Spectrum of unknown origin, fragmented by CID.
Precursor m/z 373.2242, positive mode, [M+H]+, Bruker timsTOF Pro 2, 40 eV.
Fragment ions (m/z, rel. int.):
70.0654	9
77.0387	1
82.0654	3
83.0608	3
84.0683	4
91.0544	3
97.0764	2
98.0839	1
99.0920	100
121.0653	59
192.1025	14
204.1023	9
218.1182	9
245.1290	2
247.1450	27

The [M+H]+ assignment implies a neutral mass of 373.2242 - 1.0073 = 372.2169 Da.
For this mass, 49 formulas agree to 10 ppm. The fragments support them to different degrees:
C13H28N10OS +0.3 ppm, 100%
C20H28N4O3 +2.1 ppm, 100%
C15H29ClN8O +4.4 ppm, 100%
Parsimony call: C20H28N4O3 (+2.1 ppm, RDBE 9) beats C13H28N10OS, which covers the fragments equally but needs more heteroatom kinds.
Annotated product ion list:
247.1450 C14H19N2O2+, loss of C6H10N2O
218.1182 C13H16NO2+, loss of C7H13N3O
204.1023 C12H14NO2+, loss of C8H15N3O
192.1025 C11H14NO2+, loss of C9H15N3O
121.0653 C8H9O+, loss of C12H20N4O2
99.0920 C5H11N2+, loss of C15H18N2O3
70.0654 C4H8N+, loss of C16H21N3O3
Which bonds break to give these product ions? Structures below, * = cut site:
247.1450 *CN1CCN(C(=O)Cc2cccc(OC)c2)CC1
218.1182 *CCN(CC*)C(=O)Cc1cccc(OC)c1
121.0653 *Cc1cccc(OC)c1
99.0920 *CN1CCN(*)CC1
This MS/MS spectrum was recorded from COc1cccc(CC(=O)N2CCN(Cc3noc(CC(C)C)n3)CC2)c1, which has the formula C20H28N4O3.
